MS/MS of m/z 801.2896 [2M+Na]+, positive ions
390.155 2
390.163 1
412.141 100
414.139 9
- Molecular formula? C20H24ClN3O3
- Instrument: Bruker timsTOF Pro 2
- Collision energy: 20/40/60 eV combined
- CCS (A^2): 277.6
